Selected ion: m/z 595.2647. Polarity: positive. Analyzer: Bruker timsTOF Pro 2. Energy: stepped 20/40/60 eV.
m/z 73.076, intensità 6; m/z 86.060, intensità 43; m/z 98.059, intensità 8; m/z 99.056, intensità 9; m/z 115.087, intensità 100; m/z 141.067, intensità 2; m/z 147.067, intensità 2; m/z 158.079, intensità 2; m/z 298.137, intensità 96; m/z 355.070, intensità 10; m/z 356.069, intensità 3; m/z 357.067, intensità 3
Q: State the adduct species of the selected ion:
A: [2M+H]+
Q: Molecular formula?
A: C14H17F2N3O2
Q: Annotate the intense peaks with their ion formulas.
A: 298.137 C14H18F2N3O2+, 115.087 C5H11N2O+, 99.056 C4H7N2O+, 98.059 C5H8NO+, 86.060 C4H8NO+, 73.076 C3H9N2+
Q: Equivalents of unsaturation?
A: 7
Q: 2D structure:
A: O=C1CCN(C(=O)NCCc2cc(F)ccc2F)CCN1
Q: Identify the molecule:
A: N-[2-(2,5-difluorophenyl)ethyl]-5-oxo-1,4-diazepane-1-carboxamide
